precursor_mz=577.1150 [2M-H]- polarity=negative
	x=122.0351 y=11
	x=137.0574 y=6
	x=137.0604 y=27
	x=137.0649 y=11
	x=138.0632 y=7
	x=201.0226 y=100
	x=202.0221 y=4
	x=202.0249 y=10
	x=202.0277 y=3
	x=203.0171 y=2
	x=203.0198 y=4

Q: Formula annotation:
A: C11H15NO6S
Q: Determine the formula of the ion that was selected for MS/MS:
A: C22H29N2O12S2-
Q: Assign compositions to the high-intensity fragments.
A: 201.0226 C8H9O4S-; 137.0604 C8H9O2-
Q: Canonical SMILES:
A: COc1cc(OC)cc(S(=O)(=O)N(C)CC(=O)O)c1
Q: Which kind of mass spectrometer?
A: Bruker timsTOF Pro 2
Q: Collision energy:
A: 60 eV
Q: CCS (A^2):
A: 224.2
